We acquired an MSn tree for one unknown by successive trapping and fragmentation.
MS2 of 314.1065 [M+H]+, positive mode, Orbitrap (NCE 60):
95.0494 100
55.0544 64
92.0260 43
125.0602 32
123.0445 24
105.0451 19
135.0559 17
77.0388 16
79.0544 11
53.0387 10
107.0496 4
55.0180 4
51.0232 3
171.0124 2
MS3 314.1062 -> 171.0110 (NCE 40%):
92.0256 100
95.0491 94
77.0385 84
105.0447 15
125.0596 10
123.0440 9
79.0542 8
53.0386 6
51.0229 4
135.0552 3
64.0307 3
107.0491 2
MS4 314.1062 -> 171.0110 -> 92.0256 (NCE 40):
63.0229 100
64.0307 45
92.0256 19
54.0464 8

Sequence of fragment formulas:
C14H20NO5S+ -(C7H13NO2)-> C7H7O3S+ -(CH3O2S)-> C6H4O+
Identify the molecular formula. C14H19NO5S. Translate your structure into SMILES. COc1ccc(S(=O)(=O)NC(=O)C(C)OCC2CC2)cc1.
